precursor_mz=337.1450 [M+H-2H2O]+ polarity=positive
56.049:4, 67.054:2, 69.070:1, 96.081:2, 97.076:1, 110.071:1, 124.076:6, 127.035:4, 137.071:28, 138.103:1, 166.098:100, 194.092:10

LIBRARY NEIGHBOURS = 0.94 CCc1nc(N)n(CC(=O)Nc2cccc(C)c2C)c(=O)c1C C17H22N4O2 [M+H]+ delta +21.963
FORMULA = C22H20N4O2
RDBE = 15
INSTRUMENT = Orbitrap ID-X
COLLISION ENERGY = 60% (normalized)
